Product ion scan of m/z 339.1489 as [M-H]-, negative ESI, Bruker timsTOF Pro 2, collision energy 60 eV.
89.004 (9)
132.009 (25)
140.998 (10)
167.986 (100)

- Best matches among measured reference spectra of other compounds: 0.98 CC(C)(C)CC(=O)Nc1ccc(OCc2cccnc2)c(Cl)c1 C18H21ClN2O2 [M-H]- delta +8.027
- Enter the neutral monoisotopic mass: 340.1554
- Which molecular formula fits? C17H25ClN2O3
- SMILES: COc1ccc(NC(=O)C(NC2CCOCC2)C(C)C)cc1Cl
